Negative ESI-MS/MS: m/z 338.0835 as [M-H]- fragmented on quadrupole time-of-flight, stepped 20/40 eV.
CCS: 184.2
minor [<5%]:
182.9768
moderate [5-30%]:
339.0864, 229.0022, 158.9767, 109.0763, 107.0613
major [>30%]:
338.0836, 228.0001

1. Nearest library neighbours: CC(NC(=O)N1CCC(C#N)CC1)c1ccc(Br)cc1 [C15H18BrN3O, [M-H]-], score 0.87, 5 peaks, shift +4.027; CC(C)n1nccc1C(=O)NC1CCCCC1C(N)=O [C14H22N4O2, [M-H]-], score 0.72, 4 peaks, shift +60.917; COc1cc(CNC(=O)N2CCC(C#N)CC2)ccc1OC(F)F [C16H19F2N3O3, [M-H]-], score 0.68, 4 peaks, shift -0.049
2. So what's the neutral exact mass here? 339.0905
3. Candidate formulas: C16H19Cl2N3O (+0.8 ppm), C15H13N7OS (+1.6 ppm), C10H19FN5O3PS (-6.6 ppm), C9H18ClN7O3S (+8.1 ppm); 84 CHNOPSFCl formulas within 10 ppm
4. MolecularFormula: C16H19Cl2N3O
5. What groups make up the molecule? nitrile, urea, benzene ring, piperidine, aryl chloride
6. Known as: 4-cyano-N-[3-(3,4-dichlorophenyl)propyl]piperidine-1-carboxamide
7. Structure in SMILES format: N#CC1CCN(C(=O)NCCCc2ccc(Cl)c(Cl)c2)CC1
